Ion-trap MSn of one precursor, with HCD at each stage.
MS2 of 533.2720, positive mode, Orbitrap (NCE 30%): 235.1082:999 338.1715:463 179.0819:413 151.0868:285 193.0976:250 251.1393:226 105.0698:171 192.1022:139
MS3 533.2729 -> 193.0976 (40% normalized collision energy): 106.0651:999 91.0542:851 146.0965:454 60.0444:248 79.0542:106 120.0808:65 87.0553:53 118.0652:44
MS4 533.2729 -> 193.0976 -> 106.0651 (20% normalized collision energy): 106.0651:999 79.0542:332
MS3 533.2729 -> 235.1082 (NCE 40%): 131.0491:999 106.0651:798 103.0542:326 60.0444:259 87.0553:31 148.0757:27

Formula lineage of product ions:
C25H37N6O7+ -(C15H24N4O5)-> C10H13N2O2+ -(C3H5NO2)-> C7H8N+
C25H37N6O7+ -(C13H22N4O4)-> C12H15N2O3+
{"adduct": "[M+NH4]+", "formula": "C25H33N5O7", "class": "Peptidomimetics / Hybrid peptides", "smiles": "CCC(NC(=O)CC(NC(=O)C(CO)NC(=O)C(CC)NC(=O)c1ccc[nH]1)c1ccccc1)C(=O)O", "name": "Asterinin D"}
